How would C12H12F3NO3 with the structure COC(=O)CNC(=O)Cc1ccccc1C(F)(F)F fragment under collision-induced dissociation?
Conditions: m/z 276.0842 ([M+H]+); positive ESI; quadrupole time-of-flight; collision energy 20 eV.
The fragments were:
peak_mz  rel_int
256.078  16
236.073  18
208.078  36
204.047  15
179.051  23
176.052  29
159.043  100
90.056  31
